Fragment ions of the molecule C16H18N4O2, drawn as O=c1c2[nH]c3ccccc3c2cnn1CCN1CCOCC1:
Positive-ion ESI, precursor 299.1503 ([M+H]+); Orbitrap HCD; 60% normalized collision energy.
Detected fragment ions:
strong (>30%): 186.0664 [C10H8N3O+] 212.0822 [C12H10N3O+]
medium (5-30%): 141.0448 143.0604 156.0682 168.0558 [C10H6N3+] 169.0398 [C10H5N2O+] 169.0761 171.0555 185.0712
weak (<5%): 44.0495 [C2H6N+] 114.0339 114.0914 [C6H12NO+] 159.0553 170.0477 170.0715 [C10H8N3+]
